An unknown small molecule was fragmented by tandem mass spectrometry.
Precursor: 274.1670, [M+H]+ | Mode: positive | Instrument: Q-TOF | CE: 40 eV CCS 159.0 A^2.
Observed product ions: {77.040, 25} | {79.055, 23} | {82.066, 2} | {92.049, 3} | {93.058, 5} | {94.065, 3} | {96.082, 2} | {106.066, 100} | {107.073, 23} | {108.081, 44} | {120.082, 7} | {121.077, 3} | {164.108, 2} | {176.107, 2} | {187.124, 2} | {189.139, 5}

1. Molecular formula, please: C14H19N5O
2. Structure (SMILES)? Cc1cncc(CN2CCC(O)(Cn3ccnn3)C2)c1
